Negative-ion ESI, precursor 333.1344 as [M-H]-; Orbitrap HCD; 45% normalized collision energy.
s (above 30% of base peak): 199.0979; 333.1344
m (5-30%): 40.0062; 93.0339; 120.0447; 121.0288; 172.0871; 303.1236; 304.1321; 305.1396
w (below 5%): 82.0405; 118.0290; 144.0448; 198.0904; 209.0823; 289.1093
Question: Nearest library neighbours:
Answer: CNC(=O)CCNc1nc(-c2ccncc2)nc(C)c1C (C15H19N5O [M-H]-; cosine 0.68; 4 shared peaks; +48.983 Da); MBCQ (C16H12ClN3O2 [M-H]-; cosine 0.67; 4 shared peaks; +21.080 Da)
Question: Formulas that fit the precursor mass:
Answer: C9H24F2N6OS2 (-1.3 ppm), C12H23FN6S2 (+2.1 ppm), C19H18N4O2 (-3.9 ppm); 31 CHNOPSFCl formulas within 5 ppm
Question: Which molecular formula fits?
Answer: C19H18N4O2
Question: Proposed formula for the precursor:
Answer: C19H17N4O2-
Question: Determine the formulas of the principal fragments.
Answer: 305.1396 C18H17N4O-; 199.0979 C11H11N4-; 121.0288 C7H5O2-; 120.0447 C7H6NO-; 93.0339 C6H5O-
Question: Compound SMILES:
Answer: Cc1ccc(-c2nnc(C)c(NCc3ccc4c(c3)OCO4)n2)cc1
Question: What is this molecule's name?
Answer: N-[(2H-1,3-BENZODIOXOL-5-YL)METHYL]-6-METHYL-3-(4-METHYLPHENYL)-1,2,4-TRIAZIN-5-AMINE
